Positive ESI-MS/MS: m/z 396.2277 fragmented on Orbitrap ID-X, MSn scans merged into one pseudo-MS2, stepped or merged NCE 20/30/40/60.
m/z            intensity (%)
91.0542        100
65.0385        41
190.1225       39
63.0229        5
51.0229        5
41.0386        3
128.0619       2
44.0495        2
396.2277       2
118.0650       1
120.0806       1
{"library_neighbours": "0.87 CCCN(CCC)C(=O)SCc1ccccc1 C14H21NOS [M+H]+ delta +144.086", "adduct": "[M+H]+", "neutral_mass": "395.2209", "candidate_formulas": "C15H33N5O5S (+0.5 ppm), C23H29N3O3 (-1.2 ppm), C16H34N3O6P (+4.8 ppm); 26 CHNOPSFCl formulas within 5 ppm", "formula": "C23H29N3O3", "fragments": "190.1225 C12H16NO+, 91.0542 C7H7+, 65.0385 C5H5+, 63.0229 C5H3+, 51.0229 C4H3+", "smiles": "CC(NC(=O)C(c1ccccc1)N1CCC(O)CC1)C(=O)NCc1ccccc1"}
